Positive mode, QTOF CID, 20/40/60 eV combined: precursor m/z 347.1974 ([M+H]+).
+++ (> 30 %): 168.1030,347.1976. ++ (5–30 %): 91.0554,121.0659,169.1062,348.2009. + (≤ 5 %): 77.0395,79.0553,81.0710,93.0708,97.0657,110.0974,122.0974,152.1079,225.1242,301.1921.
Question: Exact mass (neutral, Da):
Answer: 346.1893
Question: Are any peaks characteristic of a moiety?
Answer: 91.0554 = benzyl/tropylium
Question: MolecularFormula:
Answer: C19H26N2O4
Question: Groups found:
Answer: carboxylic acid; amide; methoxy; tertiary amine; benzene ring; pyrrolidine
Question: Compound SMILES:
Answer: COc1ccccc1CN(C)C(=O)CN1CC2CCCC2(C(=O)O)C1
